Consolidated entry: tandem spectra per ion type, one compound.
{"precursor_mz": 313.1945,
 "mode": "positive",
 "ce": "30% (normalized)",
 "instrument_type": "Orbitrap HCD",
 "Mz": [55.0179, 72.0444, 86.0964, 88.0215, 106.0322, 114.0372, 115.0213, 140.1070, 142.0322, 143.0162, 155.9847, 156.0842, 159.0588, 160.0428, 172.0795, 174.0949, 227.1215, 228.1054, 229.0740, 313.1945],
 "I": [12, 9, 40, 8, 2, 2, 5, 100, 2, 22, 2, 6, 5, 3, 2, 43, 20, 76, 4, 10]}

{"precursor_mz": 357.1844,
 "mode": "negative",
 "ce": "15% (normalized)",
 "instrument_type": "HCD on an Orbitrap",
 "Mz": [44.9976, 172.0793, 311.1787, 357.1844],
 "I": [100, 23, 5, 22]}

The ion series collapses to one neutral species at 312.1872 from 313.1945 as [M+H]+, 312.1862 from 357.1844 as [M+HCOO]-.
Formula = C16H28N2O2S
Fragments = from the [M+HCOO]- precursor, 311.1787 C16H27N2O2S-, 172.0793 C8H14NOS-
Smiles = O=C(CCSCCC(=O)NC1CCCC1)NC1CCCC1
